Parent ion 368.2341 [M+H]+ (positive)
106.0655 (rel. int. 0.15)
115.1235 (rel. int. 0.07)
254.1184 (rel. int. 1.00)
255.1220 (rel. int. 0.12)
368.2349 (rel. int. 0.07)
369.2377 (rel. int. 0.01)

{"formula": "C22H29N3O2", "fragments": "254.1184 C16H16NO2+, 115.1235 C6H15N2+, 106.0655 C7H8N+", "smiles": "CCN1CCN(Cc2ccc(NC(=O)CCOc3ccccc3)cc2)CC1", "instrument": "Bruker timsTOF Pro 2", "collision_energy": "20 eV", "ccs": "204.4"}
